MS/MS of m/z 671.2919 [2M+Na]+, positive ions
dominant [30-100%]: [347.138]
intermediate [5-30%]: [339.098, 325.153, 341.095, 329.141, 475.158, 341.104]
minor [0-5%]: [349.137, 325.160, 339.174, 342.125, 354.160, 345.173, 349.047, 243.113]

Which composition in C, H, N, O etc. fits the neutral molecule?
C16H24N2O3S
Name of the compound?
2-[(4-methanesulfonylphenyl)amino]-1-(4-methylazepan-1-yl)ethan-1-one
Compound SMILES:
CC1CCCN(C(=O)CNc2ccc(S(C)(=O)=O)cc2)CC1
Instrument:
Bruker timsTOF Pro 2
CE:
40 eV
CCS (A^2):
246.9
